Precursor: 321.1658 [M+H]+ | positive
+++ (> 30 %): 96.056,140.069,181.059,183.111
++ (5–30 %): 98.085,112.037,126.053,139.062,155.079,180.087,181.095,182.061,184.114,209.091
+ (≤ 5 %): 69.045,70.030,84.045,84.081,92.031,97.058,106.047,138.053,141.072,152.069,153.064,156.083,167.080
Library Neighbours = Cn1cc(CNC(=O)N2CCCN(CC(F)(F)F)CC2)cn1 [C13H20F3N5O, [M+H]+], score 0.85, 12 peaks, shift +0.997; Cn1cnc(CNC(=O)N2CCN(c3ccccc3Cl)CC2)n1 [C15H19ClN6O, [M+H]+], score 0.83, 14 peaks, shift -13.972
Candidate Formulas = C14H25F5S (-3.7 ppm), C12H19F3N6O (+4.0 ppm), C19H25FOS (-7.8 ppm), C13H25ClN4O3 (-9.4 ppm); 32 CHNOPSFCl formulas within 10 ppm
Formula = C12H19F3N6O
Fragments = 183.111 C7H14F3N2+; 181.059 C6H8F3N2O+; 155.079 C5H10F3N2+; 140.069 C5H9F3N+; 139.062 C5H7N4O+
Smiles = C1CN(C(=O)NCc2ncn(C)n2)CCCN1CC(F)(F)F
Instrument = Bruker timsTOF Pro 2
Collision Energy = 40 eV
